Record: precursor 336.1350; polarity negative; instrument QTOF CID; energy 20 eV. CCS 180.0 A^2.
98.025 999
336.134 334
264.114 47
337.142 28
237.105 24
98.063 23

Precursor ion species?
[M-H]-
Which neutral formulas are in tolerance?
C9H17F2N9O3 (+0.1 ppm), C11H20F5N3O3 (-0.6 ppm), C19H19N3O3 (-1.1 ppm), C12H24FN5OS2 (+4.9 ppm); 51 CHNOPSFCl formulas within 10 ppm
Molecular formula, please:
C19H19N3O3
In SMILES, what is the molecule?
C(NC(=O)CCN1C(=O)CCC1=O)(c1ccccc1)c1ccccn1
Common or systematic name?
3-(2,5-dioxopyrrolidin-1-yl)-N-[phenyl(pyridin-2-yl)methyl]propanamide
